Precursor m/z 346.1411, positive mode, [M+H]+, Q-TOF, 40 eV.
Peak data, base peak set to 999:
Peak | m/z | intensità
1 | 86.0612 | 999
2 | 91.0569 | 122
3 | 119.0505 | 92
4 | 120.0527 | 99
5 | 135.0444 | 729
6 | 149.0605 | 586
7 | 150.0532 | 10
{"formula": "C17H19N3O5", "smiles": "c12cccc(CCC(=O)N3CC(O)CC3c3nc(C)no3)c1OCO2"}
